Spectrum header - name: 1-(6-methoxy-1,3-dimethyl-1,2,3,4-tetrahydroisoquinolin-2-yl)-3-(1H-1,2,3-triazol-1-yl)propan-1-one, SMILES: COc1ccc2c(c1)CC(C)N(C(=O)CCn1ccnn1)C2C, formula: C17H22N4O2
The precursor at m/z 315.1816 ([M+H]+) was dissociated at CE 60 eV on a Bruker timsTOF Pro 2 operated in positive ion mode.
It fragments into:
strong (>30%): 91.055 [C7H7+] 103.055 [C8H7+] 115.055 [C9H7+] 117.070 [C9H9+] 121.065 [C8H9O+] 128.062 [C10H8+] 129.070 [C10H9+] 131.049 [C9H7O+] 145.065 [C10H9O+] 146.073 159.080 [C11H11O+] 160.089
medium (5-30%): 105.070 [C8H9+] 158.073
Ion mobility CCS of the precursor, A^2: 177.2
